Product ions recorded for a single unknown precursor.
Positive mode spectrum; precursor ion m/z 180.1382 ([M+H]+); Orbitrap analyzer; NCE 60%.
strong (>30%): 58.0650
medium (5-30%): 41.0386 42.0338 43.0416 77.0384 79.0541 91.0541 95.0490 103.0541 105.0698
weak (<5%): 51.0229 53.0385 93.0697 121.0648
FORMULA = C11H17NO
NAME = Mexiletine
SMILES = c1(OCC(C)N)c(C)cccc1C
